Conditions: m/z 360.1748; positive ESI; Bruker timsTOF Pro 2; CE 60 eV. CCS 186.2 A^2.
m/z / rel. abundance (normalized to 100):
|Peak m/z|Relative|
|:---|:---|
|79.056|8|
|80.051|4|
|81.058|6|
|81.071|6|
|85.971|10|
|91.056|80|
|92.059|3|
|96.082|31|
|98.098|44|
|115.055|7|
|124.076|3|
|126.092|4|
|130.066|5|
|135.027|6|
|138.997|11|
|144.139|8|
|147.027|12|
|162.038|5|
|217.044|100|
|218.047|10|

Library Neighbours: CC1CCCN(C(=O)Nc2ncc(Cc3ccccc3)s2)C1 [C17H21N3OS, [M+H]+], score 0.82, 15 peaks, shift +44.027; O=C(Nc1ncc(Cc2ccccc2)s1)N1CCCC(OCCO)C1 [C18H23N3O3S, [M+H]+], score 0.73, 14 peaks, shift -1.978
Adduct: [M+H]+
Candidate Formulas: C12H25N9S2 (+0.2 ppm), C19H25N3O2S (+2.2 ppm), C21H26ClNO2 (+6.5 ppm), C16H29N3O2S2 (-7.2 ppm), C13H30ClN3O4S (+8.3 ppm); 64 CHNOPSFCl formulas within 10 ppm
Formula: C19H25N3O2S
Precursor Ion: C19H26N3O2S+
Groups: urea; benzene ring; piperidine; thiazole
Smiles: CCOCC1CCCN(C(=O)Nc2ncc(Cc3ccccc3)s2)C1
Name: N-(5-benzyl-1,3-thiazol-2-yl)-3-(ethoxymethyl)piperidine-1-carboxamide
